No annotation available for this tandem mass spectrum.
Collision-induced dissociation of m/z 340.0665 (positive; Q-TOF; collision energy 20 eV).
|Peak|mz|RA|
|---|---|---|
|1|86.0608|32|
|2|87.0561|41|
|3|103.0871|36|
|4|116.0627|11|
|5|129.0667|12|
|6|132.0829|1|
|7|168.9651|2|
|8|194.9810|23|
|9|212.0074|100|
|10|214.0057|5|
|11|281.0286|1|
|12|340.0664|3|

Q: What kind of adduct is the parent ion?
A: [M+H]+
Q: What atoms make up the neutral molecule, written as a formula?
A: C14H18BrN3O2
Q: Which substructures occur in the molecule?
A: amide; urea; benzene ring; aryl bromide
Q: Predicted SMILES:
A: CC(=O)NCCNC(=O)NC1CC1c1ccccc1Br
Q: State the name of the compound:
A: N-[2-({[(1R,2S)-2-(2-bromophenyl)cyclopropyl]carbamoyl}amino)ethyl]acetamide
